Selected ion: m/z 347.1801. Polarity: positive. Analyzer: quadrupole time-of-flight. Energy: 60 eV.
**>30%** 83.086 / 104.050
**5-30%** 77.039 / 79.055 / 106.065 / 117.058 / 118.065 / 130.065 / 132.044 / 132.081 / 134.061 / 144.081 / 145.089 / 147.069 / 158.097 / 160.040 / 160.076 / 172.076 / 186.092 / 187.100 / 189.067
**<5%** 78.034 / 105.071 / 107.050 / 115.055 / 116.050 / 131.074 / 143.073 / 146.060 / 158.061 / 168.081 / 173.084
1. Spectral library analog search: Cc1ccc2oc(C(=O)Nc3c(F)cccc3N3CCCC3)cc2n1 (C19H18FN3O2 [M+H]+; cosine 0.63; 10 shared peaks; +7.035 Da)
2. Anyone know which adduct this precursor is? [M+H]+
3. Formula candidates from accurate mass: C16H24F6O (-0.9 ppm), C19H26N2O2S (+3.8 ppm), C12H27FN2O8 (-6.7 ppm), C12H29ClFN4O2P (+8.0 ppm); 54 CHNOPSFCl formulas within 10 ppm
4. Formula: C19H26N2O2S
5. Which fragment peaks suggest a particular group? 77.039 = phenyl
6. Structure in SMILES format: C=CC(C)(CC)C(=O)Nc1cccc(C(=O)N2CCSCC2)c1C
7. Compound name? 2-ethyl-2-methyl-N-[2-methyl-3-(thiomorpholine-4-carbonyl)phenyl]but-3-enamide
